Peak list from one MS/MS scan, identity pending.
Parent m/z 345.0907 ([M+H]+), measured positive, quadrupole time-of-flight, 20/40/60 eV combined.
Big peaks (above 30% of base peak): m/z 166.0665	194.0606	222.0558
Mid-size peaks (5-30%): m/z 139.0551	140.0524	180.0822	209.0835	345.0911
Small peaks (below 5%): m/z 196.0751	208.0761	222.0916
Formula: C17H16N2O4S
Smiles: c12ccc(C(=O)NCCS(C)(=O)=O)cc1c(-c1ccccc1)on2
Name: N-(2-methanesulfonylethyl)-3-phenyl-2,1-benzoxazole-5-carboxamide
